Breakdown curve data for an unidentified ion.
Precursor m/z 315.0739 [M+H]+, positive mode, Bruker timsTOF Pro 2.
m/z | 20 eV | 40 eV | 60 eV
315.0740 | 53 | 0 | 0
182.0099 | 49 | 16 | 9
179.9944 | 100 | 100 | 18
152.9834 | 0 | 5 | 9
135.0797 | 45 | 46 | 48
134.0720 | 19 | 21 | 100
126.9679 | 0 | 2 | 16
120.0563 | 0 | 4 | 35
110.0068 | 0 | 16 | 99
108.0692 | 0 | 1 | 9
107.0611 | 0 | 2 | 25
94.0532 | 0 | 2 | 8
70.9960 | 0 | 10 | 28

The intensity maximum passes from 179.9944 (C8H6NS2+) at low energy to 134.0720 (C7H8N3+) at high energy.
FRAGMENTS: 182.0099 C8H8NS2+, 179.9944 C8H6NS2+, 135.0797 C7H9N3+, 134.0720 C7H8N3+, 120.0563 C6H6N3+, 110.0068 C5H4NS+, 107.0611 C6H7N2+
FORMULA: C15H14N4S2
SMILES: c1ncc2c(n1)CN(Cc1csc(-c3ccsc3)n1)CC2
